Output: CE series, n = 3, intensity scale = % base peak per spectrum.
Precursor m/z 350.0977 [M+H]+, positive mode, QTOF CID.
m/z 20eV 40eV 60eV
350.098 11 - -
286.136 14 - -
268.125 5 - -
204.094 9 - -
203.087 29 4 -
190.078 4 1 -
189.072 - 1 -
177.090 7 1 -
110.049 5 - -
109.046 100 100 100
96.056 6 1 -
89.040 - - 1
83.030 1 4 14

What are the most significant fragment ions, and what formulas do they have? 109.046 C7H6F+. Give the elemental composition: C16H16FN3O3S. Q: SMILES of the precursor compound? Cc1cc(S(=O)(=O)Nc2ccnn2Cc2ccc(F)cc2)c(C)o1.
